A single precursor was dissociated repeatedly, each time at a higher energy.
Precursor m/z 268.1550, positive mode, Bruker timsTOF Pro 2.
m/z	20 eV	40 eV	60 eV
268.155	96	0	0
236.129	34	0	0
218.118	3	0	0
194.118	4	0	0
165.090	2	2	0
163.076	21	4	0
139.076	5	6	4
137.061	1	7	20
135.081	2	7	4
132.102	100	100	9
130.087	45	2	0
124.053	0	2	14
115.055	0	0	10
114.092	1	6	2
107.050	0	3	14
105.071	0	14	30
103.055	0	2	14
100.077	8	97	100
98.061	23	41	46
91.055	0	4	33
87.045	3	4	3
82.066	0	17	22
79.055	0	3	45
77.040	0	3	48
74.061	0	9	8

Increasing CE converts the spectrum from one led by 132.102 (C6H14NO2+) to one led by 100.077 (C5H10NO+).
adduct: [M+H]+
formula: C14H21NO4
smiles: C(O)(COC)CN1CCOc2cc(OC)ccc2C1
name: (2S)-1-methoxy-3-(8-methoxy-2,3,4,5-tetrahydro-1,4-benzoxazepin-4-yl)propan-2-ol
